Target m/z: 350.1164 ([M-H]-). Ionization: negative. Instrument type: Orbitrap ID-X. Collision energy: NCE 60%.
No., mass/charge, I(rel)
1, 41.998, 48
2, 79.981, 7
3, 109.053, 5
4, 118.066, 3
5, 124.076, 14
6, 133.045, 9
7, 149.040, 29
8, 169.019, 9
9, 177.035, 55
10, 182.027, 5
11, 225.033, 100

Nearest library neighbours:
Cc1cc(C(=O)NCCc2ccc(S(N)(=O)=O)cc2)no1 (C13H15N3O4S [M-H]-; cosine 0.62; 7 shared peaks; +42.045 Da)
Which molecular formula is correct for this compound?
C16H21N3O4S
Are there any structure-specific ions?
41.998 = cyanate
Which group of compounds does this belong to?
Benzenesulfonamides
Connectivity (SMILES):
CCC1=C(C)CN(C(=O)NCCc2ccc(S(N)(=O)=O)cc2)C1=O
